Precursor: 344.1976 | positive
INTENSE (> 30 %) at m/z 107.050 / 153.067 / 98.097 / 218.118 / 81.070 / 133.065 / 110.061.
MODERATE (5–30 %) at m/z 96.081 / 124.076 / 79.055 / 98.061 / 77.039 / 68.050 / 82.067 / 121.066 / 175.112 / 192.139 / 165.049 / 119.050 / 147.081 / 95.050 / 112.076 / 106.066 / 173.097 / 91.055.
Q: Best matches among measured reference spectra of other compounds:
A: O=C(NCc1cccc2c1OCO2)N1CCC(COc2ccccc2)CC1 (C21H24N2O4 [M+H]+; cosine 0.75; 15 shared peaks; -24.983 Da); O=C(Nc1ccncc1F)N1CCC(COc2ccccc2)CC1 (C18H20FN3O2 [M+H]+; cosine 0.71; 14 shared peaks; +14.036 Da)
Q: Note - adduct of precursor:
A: [M+H]+
Q: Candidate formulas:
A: C19H25N3O3 (+2.1 ppm), C13H27F2N3O5 (-4.5 ppm), C12H30FN5OS2 (+8.0 ppm); 40 CHNOPSFCl formulas within 10 ppm
Q: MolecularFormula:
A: C19H25N3O3
Q: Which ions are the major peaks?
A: 218.118 C13H16NO2+; 153.067 C7H9N2O2+; 133.065 C9H9O+; 110.061 C6H8NO+; 107.050 C7H7O+; 98.097 C6H12N+; 96.081 C6H10N+; 81.070 C6H9+
Q: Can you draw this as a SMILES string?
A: O=C(NCc1c(C)noc1C)N1CCC(COc2ccccc2)CC1
Q: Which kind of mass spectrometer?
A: Bruker timsTOF Pro 2
Q: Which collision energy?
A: 40 eV
Q: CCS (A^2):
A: 173.5
